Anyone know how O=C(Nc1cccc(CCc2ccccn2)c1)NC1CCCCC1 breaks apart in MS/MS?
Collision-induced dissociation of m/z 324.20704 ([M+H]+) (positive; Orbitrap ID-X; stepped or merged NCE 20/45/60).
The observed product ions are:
93.05684 (0.30) (C6H7N+)
100.11174 (0.06) (C6H14N+)
105.06941 (0.11) (C8H9+)
106.06465 (0.12) (C7H8N+)
199.12276 (0.11) (C13H15N2+)
225.10216 (0.53) (C14H13N2O+)
242.12876 (0.07) (C14H16N3O+)
324.20686 (1.00) (C20H26N3O+)
